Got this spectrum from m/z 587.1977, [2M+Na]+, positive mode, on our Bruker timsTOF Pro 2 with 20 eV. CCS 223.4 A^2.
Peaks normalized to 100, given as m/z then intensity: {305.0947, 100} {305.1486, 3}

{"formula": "C13H18N2O3S"}
